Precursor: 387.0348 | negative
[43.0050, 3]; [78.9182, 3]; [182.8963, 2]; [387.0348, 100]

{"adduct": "[M-H]-", "formula": "C18H17BrN2O3", "diagnostic_ions": "78.9182 = bromide", "smiles": "COc1cc(NC(=O)c2cccc(Br)c2)ccc1N1CCCC1=O", "instrument": "Orbitrap ID-X", "collision_energy": "20% (normalized)"}
